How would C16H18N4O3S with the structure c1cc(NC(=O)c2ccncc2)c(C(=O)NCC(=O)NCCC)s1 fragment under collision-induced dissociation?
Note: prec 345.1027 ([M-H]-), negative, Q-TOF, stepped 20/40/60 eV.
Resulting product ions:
# high, >30%
345.1030,203.0284
# mid, 5-30%
175.0335,123.9859,141.0667,201.0127,176.0174,242.0392,78.0348
# low, <5%
248.0501,327.0919,228.0236,260.0500
